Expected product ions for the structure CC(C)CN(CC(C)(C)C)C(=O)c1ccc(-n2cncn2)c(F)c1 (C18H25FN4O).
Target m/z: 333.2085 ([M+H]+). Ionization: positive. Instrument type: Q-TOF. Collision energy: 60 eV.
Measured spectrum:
108.0252 5
109.0324 4
117.0454 2
136.0439 8
149.0519 2
163.0550 100
177.0713 2 C11H10FO+
190.0415 3 C9H5FN3O+
219.0678 6 C10H8FN4O+
